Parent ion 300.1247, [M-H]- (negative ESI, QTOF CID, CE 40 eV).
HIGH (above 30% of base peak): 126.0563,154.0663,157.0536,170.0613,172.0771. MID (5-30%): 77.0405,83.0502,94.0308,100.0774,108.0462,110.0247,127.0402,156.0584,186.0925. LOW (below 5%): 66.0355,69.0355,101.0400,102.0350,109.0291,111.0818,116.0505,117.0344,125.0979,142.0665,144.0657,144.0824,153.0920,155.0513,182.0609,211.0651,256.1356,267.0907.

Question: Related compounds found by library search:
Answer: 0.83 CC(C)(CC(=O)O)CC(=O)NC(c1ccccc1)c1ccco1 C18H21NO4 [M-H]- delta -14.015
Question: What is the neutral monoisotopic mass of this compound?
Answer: 301.1314
Question: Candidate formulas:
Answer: C8H21FN5O4P (+1.5 ppm), C17H19NO4 (+1.9 ppm), C18H15N5 (-2.6 ppm), C18H20FNS (+6.4 ppm), C8H18F3N7S (+7.7 ppm); 31 CHNOPSFCl formulas within 10 ppm
Question: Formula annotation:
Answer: C17H19NO4
Question: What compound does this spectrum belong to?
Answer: 3-{[(furan-2-yl)(phenyl)methyl]carbamoyl}-2,2-dimethylpropanoic acid
Question: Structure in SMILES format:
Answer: CC(C)(CC(=O)NC(c1ccccc1)c1ccco1)C(=O)O
